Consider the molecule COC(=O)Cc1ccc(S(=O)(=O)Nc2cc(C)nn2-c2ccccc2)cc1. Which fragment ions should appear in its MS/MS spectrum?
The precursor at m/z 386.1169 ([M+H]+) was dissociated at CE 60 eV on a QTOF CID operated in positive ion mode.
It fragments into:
mzs: [77.039, 89.040, 91.055, 92.050, 104.050, 118.066, 119.062, 129.059, 130.066, 131.062, 145.077, 155.062, 157.076, 158.073, 172.088]
intensities: [0.03, 0.03, 0.02, 0.15, 0.08, 0.05, 0.05, 0.07, 0.16, 0.53, 0.87, 0.31, 0.04, 0.04, 1.00]
annotation: ["C6H5+", "C7H5+", "C7H7+", null, null, null, null, null, null, null, "C9H9N2+", "C10H7N2+", "C10H9N2+", "C9H8N3+", "C10H10N3+"]
